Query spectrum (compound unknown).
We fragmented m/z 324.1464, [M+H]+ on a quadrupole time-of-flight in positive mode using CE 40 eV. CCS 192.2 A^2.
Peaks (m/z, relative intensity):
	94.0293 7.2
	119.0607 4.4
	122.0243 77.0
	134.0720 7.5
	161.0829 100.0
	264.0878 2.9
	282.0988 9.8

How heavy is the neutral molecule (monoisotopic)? 323.1382. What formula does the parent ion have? C17H18N5O2+. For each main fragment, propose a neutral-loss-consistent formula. 282.0988 C14H12N5O2+; 161.0829 C8H9N4+; 122.0243 C6H4NO2+. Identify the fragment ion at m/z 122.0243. C6H4NO2+. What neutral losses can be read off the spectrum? C3H6 (propene) to 282.0988. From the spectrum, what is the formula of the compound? C17H17N5O2. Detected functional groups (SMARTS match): amide, benzene ring, pyridine. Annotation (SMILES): CC(C)Oc1ccc(C(=O)Nc2cccc(-c3nnc[nH]3)c2)cn1.
